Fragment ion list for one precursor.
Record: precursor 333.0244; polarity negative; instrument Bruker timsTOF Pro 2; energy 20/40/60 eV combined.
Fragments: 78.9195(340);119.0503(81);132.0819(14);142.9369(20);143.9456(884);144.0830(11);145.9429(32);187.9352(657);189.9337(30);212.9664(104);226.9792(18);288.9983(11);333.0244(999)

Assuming [M-H]-, subtracting the adduct gives 333.0244 + 1.0073 = 334.0317 Da for the neutral.
Allowing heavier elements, C15H15BrN2O2 fits at 0.0 ppm (RDBE 9).
MS2 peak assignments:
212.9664 C7H6BrN2O-, loss of C8H8O
143.9456 C4H3BrN-, loss of C11H11NO2
119.0503 C8H7O-, loss of C7H7BrN2O
78.9195 Br-, loss of C15H14N2O2; bromide
Substructure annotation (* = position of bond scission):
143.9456 *c1cc(Br)c[nH]1
Taken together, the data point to O=C(c1cc(Br)c[nH]1)N1CCOC(c2ccccc2)C1 (C15H15BrN2O2).
